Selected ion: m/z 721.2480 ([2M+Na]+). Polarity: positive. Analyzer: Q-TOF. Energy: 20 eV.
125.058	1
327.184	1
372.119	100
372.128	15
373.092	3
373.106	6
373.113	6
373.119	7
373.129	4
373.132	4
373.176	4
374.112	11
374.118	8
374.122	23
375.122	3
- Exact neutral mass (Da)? 349.1306
- So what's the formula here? C16H20ClN5O2
- Does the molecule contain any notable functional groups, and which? amide, aniline nitrogen, benzene ring, pyrazole, aryl chloride
- Deduced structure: CCNC(=O)c1ccc(Cl)cc1NCC(=O)Nc1cc(C)nn1C
